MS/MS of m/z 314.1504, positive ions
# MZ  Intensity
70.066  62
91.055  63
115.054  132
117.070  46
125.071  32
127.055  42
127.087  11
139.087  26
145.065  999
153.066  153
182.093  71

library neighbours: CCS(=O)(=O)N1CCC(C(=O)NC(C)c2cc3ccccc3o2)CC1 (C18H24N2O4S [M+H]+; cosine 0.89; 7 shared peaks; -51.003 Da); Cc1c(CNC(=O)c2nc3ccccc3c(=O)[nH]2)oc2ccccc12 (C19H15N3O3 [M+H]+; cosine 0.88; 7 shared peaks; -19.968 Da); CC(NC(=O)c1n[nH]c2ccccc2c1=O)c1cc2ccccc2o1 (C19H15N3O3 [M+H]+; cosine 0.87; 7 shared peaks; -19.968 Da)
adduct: [M+H]+
formula: C17H19N3O3
fragments: 182.093 C8H12N3O2+, 153.066 C7H9N2O2+, 145.065 C10H9O+, 127.055 C10H7+, 117.070 C9H9+, 115.054 C9H7+, 91.055 C7H7+, 70.066 C4H8N+
groups: lactam, urea, benzene ring, furan
smiles: N1(C(=O)NCc2oc3ccccc3c2C)CC(=O)N(C2CC2)C1
name: 3-cyclopropyl-N-[(3-methyl-1-benzofuran-2-yl)methyl]-4-oxoimidazolidine-1-carboxamide
instrument: Bruker timsTOF Pro 2
collision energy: 20/40/60 eV combined
ccs: 244.6
